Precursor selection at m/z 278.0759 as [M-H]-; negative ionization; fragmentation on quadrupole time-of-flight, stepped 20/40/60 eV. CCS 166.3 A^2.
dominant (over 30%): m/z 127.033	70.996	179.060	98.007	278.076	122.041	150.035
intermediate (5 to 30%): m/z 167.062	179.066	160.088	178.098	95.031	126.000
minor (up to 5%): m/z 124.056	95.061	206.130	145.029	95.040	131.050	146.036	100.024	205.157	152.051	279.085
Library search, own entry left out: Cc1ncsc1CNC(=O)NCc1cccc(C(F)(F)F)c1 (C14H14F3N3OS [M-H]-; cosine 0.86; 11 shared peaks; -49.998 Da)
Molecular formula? C13H14FN3OS
Major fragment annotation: 167.062 C8H8FN2O-, 127.033 C5H7N2S-, 122.041 C7H5FN-, 98.007 C4H4NS-, 95.031 C6H4F-
Candidate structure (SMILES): Cc1ncsc1CNC(=O)NCc1ccc(F)cc1
What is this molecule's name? 1-[(4-fluorophenyl)methyl]-3-[(4-methyl-1,3-thiazol-5-yl)methyl]urea
